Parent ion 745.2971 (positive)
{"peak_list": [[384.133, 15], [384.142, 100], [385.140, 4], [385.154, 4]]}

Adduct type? [2M+Na]+
Monoisotopic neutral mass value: 361.1539
Formula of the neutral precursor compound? C20H19N5O2
MS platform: Bruker timsTOF Pro 2
Energy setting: 40 eV
CCS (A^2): 283.7
